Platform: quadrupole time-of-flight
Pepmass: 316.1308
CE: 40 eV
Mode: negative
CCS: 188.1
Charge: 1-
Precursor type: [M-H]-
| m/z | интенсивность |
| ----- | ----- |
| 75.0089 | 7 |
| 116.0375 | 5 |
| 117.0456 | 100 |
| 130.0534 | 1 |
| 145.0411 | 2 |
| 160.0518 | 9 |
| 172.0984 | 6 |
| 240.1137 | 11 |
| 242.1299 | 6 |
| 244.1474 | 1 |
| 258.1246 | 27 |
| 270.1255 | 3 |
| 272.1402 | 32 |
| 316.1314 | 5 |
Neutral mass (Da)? 317.1376. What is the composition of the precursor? C16H18N3O4-. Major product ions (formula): 272.1402 C15H18N3O2-; 258.1246 C14H16N3O2-; 242.1299 C14H16N3O-; 240.1137 C14H14N3O-; 172.0984 C8H14NO3-; 160.0518 C8H6N3O-; 117.0456 C7H5N2-; 75.0089 C2H3O3-. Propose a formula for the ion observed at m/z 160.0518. C8H6N3O-. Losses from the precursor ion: CO2 (carbon dioxide) to 272.1402. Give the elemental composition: C16H19N3O4. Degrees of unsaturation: 9. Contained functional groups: carboxylic acid; amide; pyridine; piperidine. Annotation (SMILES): O=C(O)COCC1CCN(C(=O)c2cc3cccnc3[nH]2)CC1.
